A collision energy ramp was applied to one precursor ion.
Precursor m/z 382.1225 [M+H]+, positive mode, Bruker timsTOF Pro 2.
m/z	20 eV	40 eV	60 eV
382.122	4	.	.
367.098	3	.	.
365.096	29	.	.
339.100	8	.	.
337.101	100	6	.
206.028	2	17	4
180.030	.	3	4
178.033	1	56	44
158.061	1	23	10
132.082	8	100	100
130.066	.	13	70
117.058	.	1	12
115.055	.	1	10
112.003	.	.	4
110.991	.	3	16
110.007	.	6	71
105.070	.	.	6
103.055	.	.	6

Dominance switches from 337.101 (C19H17N2O2S+) to 132.082 (C9H10N+) across the collision energy range.
1. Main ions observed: 365.096 C20H17N2O3S+, 337.101 C19H17N2O2S+, 206.028 C10H8NO2S+, 178.033 C9H8NOS+, 158.061 C10H8NO+, 132.082 C9H10N+, 130.066 C9H8N+, 117.058 C8H7N+
2. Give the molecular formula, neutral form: C20H19N3O3S
3. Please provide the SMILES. Cc1oc(-c2cccs2)nc1CC(=O)N1Cc2ccccc2CC1C(N)=O
